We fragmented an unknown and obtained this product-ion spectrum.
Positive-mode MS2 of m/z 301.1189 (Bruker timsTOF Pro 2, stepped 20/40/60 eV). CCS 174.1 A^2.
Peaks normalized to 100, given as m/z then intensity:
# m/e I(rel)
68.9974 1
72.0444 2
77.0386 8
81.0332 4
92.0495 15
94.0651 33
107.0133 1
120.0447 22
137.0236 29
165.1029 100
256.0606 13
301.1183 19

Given [M+H]+, one obtains M = 301.1189 - 1.0073 = 300.1116 Da.
Candidates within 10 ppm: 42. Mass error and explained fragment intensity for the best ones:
C9H16N8O2S -0.2 ppm, 100%
C13H17FN2O5 -1.8 ppm, 100%
C16H16N2O4 +2.1 ppm, 100%
C11H17ClN6O2 +4.9 ppm, 100%
Fragment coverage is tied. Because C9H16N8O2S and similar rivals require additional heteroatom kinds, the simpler C16H16N2O4 is chosen (+2.1 ppm; RDBE 10).
Explained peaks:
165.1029 C9H13N2O+, loss of C7H4O3
137.0236 C7H5O3+, loss of C9H12N2O
120.0447 C7H6NO+, loss of C9H11NO3
94.0651 C6H8N+, loss of C10H9NO4
92.0495 C6H6N+, loss of C10H11NO4
Annotated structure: N-[3-(ethylcarbamoyl)phenyl]-2,6-dihydroxybenzamide (C16H16N2O4), CCNC(=O)c1cccc(NC(=O)c2c(O)cccc2O)c1
